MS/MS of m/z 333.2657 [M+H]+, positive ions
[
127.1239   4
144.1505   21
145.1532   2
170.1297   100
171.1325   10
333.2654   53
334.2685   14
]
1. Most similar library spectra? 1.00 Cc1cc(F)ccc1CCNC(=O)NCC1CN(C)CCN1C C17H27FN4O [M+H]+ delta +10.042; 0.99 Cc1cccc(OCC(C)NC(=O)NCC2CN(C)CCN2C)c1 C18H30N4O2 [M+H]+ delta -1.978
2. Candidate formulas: C16H33FN4O2 (-1.0 ppm), C19H32N4O (+2.4 ppm), C19H40S2 (+3.9 ppm); 8 CHNOPSFCl formulas within 10 ppm
3. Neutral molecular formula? C19H32N4O
4. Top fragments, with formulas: 170.1297 C8H16N3O+, 144.1505 C7H18N3+, 127.1239 C7H15N2+
5. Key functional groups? tertiary amine; urea; benzene ring; piperazine
6. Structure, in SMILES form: CC(C)c1ccc(CCNC(=O)NCC2CN(C)CCN2C)cc1
7. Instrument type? Bruker timsTOF Pro 2
8. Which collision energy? 20 eV
9. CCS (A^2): 180.9
